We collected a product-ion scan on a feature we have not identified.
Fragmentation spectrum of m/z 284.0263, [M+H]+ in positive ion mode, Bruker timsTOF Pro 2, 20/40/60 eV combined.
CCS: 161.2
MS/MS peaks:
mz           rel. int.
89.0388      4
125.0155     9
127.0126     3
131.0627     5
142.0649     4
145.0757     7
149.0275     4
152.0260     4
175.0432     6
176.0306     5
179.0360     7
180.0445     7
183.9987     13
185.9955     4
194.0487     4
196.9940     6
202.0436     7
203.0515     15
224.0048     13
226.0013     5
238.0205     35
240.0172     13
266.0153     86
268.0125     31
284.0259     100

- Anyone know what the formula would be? C11H10ClN3O2S
- Proposed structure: Cc1ccc(-n2cnnc2SCC(=O)O)cc1Cl
- Record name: 2-{[4-(3-chloro-4-methylphenyl)-4H-1,2,4-triazol-3-yl]sulfanyl}acetic acid
